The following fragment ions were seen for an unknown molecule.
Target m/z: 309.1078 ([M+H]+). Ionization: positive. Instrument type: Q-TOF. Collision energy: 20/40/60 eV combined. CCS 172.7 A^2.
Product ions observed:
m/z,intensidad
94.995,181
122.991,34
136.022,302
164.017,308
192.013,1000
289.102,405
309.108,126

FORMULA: C15H17FN2O2S
GROUPS: amide, piperidine, furan, thiazole
NAME: 3-fluoro-3-methyl-1-[5-(2-methyl-1,3-thiazol-4-yl)furan-3-carbonyl]piperidine
SMILES: Cc1nc(-c2cc(C(=O)N3CCCC(C)(F)C3)co2)cs1
